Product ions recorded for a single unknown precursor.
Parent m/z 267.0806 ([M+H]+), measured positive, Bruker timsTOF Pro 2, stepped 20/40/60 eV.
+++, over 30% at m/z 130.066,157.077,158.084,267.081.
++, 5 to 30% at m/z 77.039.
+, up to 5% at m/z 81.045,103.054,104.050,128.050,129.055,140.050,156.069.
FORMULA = C12H14N2O3S
SMILES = O=S(=O)(CCO)Cc1cnn(-c2ccccc2)c1
NAME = 2-[(1-phenyl-1H-pyrazol-4-yl)methanesulfonyl]ethan-1-ol
